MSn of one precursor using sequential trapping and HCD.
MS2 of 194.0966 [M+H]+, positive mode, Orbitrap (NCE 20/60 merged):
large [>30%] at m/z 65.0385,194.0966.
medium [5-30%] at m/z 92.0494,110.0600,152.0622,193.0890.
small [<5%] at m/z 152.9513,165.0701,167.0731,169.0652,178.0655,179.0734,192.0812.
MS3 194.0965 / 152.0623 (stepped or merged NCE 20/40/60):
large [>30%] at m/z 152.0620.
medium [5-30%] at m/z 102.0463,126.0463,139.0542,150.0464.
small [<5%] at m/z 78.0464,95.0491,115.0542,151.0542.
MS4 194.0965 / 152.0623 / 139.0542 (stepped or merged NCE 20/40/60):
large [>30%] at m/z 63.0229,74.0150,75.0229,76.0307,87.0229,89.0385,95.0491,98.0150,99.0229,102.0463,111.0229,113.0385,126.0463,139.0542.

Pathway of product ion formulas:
C14H12N+, minus C2H4N gives C12H8+, minus CH gives C11H7+
FORMULA: C14H11N
SMILES: Cc1cccc(C#Cc2ccccc2)n1
NAME: MPEP
